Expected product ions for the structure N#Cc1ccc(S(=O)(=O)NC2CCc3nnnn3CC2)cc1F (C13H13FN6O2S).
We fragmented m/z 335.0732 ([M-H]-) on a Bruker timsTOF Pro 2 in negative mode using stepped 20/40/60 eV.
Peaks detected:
Peak m/z | Rel. Int. | label
335.0734 | 100 | C13H12FN6O2S-
271.1120 | 11 | 
198.9983 | 3 | C7H4FN2O2S-
189.0838 | 4 | 
183.9879 | 10 | C7H3FNO2S-
161.0522 | 4 | 
136.0212 | 15 | 
135.0367 | 16 | 
134.0409 | 9 | 
120.0250 | 23 | C7H3FN-
100.0195 | 3 | C7H2N-
Ion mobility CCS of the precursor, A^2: 171.2
